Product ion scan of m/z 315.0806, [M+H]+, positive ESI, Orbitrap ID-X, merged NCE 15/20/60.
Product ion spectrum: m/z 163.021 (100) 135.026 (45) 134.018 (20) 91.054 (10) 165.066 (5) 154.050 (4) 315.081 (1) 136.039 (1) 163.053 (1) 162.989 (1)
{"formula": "C16H14N2O3S", "smiles": "Cn1cccc(C(=O)NCc2cc(-c3ccoc3)cs2)c1=O", "name": "N-{[4-(furan-3-yl)thiophen-2-yl]methyl}-1-methyl-2-oxo-1,2-dihydropyridine-3-carboxamide"}
